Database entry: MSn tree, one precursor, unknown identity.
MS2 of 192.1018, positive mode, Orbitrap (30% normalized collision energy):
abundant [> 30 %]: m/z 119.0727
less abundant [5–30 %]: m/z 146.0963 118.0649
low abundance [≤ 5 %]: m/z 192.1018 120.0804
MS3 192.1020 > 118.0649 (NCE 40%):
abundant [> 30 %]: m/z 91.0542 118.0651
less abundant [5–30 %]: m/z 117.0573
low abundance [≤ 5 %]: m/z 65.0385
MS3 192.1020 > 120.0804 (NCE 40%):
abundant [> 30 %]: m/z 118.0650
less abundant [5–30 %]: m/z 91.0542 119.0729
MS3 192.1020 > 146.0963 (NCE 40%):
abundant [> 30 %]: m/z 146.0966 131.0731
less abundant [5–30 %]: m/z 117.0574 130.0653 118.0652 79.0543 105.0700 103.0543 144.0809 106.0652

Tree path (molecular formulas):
C11H14NO2+ -(C3H6O2)-> C8H8N+
C11H14NO2+ -(C3H4O2)-> C8H10N+
C11H14NO2+ -(CH2O2)-> C10H12N+
adduct: [M+H]+
formula: C11H13NO2
smiles: CC(C(=O)O)N1CCc2ccccc21
